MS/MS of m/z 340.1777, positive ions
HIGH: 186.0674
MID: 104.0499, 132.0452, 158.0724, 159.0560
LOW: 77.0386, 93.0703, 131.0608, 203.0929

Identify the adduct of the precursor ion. [M+H]+
Formula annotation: C18H21N5O2
For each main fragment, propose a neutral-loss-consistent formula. 186.0674 C10H8N3O+; 158.0724 C9H8N3+; 132.0452 C8H6NO+
functional_groups: amide; lactam; benzene ring
Give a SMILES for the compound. Cc1cc(-n2cncn2)ccc1C(=O)NC1CCC(=O)NC1C1CC1
Which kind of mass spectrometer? Bruker timsTOF Pro 2
CE: 40 eV
CCS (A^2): 213.9
